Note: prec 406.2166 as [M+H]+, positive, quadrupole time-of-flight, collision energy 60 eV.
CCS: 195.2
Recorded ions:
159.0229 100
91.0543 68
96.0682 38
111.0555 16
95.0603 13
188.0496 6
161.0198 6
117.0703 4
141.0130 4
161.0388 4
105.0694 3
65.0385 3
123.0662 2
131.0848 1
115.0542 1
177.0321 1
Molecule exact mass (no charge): 405.2086
PRECURSOR_FORMULA: C21H32N3O3S+
Which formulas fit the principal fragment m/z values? 141.0130 C5H5N2OS+; 117.0703 C9H9+; 96.0682 C5H8N2+; 95.0603 C5H7N2+; 91.0543 C7H7+
Peak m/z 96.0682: C5H8N2+
Lost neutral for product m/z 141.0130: C16H27NO2
Diagnostic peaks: 91.0543 = benzyl/tropylium
Write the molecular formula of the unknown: C21H31N3O3S
Note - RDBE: 8
Notes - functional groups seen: sulfonamide, benzene ring, pyrazole
Structure, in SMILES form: Cc1nn(C(C)(C)C)c(C)c1S(=O)(=O)N1CC(OCCCc2ccccc2)C1
